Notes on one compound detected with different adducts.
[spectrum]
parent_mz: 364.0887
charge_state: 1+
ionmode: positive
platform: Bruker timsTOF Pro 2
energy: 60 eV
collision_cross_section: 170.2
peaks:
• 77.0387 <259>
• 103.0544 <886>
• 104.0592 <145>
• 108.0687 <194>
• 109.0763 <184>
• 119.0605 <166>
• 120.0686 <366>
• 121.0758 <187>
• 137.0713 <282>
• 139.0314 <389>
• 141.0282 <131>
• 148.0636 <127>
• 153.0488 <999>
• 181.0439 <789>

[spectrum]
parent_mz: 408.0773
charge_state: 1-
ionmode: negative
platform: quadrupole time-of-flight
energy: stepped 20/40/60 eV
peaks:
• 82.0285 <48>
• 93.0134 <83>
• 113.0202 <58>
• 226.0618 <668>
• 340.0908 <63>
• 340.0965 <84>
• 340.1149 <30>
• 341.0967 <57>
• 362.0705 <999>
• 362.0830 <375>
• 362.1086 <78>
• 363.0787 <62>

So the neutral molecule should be 363.0814 from 364.0887 as [M+H]+; 363.0791 from 408.0773 as [M+HCOO]-.
Deduce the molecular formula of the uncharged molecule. C17H18ClN3O2S. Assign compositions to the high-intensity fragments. from the [M+H]+ precursor, 181.0439 C8H9N2OS+; 153.0488 C7H9N2S+; 139.0314 C8H8Cl+; 103.0544 C8H7+; 77.0387 C6H5+. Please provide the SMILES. c1sc(N2CCCC2=O)nc1CC(=O)NCCc1ccc(Cl)cc1.
